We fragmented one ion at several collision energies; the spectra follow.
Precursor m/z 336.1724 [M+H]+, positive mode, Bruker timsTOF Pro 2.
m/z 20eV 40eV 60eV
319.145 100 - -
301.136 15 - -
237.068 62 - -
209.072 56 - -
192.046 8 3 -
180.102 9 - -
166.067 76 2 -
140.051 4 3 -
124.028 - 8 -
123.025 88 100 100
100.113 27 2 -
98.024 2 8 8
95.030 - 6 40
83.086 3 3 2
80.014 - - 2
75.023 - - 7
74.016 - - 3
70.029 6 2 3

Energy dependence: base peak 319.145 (C17H20FN2O3+) at low CE -> 123.025 (C7H4FO+) at high CE.
- Identify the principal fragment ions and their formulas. 319.145 C17H20FN2O3+, 301.136 C17H18FN2O2+, 237.068 C11H10FN2O3+, 209.072 C10H10FN2O2+, 166.067 C9H9FNO+, 123.025 C7H4FO+, 100.113 C6H14N+, 95.030 C6H4F+
- Give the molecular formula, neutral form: C17H22FN3O3
- Compound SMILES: C1CCCCC1NC(=O)C(CC(N)=O)NC(=O)c1ccccc1F
